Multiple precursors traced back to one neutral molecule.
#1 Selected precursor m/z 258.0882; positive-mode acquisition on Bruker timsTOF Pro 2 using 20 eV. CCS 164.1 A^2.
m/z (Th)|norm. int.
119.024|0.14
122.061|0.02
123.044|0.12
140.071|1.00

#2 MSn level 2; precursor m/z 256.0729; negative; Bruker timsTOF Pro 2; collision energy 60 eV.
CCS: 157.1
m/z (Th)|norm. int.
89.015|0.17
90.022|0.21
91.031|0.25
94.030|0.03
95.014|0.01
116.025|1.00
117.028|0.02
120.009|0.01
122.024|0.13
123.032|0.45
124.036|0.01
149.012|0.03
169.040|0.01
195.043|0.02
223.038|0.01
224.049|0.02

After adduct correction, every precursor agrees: 257.0809 from 258.0882 as [M+H]+, 257.0802 from 256.0729 as [M-H]-.
1. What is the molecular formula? C13H11N3O3
2. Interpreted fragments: from the [M-H]- precursor, 123.032 C6H5NO2-; 116.025 C6H2N3-; 91.031 C5H3N2-; 90.022 C5H2N2-; 89.015 C5HN2-
3. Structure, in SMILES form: C(#N)c1c[nH]c(C(=O)Nc2cc(OC)ccc2O)c1
4. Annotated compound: 4-cyano-N-(2-hydroxy-5-methoxyphenyl)-1H-pyrrole-2-carboxamide
